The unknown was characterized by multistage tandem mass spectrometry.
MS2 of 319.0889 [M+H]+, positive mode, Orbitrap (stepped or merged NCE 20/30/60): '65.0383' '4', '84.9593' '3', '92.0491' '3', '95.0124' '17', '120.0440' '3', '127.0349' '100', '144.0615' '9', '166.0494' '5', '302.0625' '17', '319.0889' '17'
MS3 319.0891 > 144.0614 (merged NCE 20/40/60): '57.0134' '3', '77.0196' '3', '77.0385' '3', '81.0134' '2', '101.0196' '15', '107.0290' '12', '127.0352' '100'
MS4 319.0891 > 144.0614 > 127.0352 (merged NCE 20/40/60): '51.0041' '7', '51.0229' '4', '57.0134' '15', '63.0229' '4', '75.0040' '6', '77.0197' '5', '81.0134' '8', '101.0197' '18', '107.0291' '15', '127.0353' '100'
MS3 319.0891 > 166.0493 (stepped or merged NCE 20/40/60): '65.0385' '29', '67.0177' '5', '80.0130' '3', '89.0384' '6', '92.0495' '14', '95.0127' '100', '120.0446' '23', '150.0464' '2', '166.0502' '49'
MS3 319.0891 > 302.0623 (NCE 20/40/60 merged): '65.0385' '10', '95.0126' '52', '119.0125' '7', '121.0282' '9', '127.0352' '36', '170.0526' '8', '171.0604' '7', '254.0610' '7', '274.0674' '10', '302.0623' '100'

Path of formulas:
C16H13F2N2O3+ -(C9H5NO3)-> C7H8F2N+ -(H3N)-> C7H5F2+
C16H13F2N2O3+ -(H3N)-> C16H10F2NO3+
FORMULA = C16H12F2N2O3
SMILES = O=C(Cc1cc(-c2ccco2)on1)NCc1c(F)cccc1F
